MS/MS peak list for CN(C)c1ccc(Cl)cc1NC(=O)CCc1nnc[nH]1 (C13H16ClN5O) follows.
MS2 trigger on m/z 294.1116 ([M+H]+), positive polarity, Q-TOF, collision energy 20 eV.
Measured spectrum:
strong (>30%): 124.051 [C5H6N3O+] 171.069 [C8H12ClN2+] 294.112 [C13H17ClN5O+]
medium (5-30%): 96.056 [C4H6N3+] 276.102 [C13H15ClN5+]
weak (<5%): 156.045 [C10H6NO+] 261.078 [C12H12ClN5+]
CCS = 166.0
